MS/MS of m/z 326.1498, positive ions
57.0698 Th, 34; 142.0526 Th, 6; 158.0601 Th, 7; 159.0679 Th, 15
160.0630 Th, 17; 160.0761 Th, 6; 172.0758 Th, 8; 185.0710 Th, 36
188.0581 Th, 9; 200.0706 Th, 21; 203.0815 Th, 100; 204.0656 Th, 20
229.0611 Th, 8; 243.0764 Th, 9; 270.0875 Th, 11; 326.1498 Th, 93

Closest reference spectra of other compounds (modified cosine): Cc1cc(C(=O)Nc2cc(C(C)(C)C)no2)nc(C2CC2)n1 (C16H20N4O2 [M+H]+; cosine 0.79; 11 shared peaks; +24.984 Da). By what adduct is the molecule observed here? [M+H]+. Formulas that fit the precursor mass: C18H19N3O3 (-0.4 ppm), C13H28ClN3S2 (+3.7 ppm), C15H20FN3O4 (-3.9 ppm); 18 CHNOPSFCl formulas within 5 ppm. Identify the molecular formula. C18H19N3O3. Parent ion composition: C18H20N3O3+. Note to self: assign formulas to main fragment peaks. 270.0875 C14H12N3O3+, 203.0815 C11H11N2O2+, 188.0581 C10H8N2O2+, 185.0710 C11H9N2O+, 160.0630 C9H8N2O+, 159.0679 C10H9NO+, 158.0601 C10H8NO+, 57.0698 C4H9+. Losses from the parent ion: C4H8 (butene) to 270.0875. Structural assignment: c1cc(OC)cc2c(C(=O)Nc3cc(C(C)(C)C)no3)ccnc12. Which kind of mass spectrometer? Orbitrap ID-X. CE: NCE 20/30/60 merged.
